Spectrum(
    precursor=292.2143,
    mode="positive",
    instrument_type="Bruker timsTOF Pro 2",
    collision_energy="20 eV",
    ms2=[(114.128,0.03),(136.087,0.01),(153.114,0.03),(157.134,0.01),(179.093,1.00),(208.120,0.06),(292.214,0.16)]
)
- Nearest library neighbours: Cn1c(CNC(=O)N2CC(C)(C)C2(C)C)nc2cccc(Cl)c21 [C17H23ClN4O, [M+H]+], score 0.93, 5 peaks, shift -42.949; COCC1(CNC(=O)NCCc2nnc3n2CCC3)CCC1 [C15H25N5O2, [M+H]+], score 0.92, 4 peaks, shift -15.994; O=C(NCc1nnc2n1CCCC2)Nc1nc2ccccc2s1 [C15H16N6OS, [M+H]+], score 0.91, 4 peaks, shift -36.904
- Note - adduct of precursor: [M+H]+
- Identify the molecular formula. C15H25N5O
- Formula, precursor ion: C15H26N5O+
- Which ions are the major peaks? 208.120 C9H14N5O+, 179.093 C8H11N4O+, 114.128 C7H16N+
- Translate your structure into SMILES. CC1(C)CN(C(=O)NCCc2nnc3n2CCC3)C1(C)C
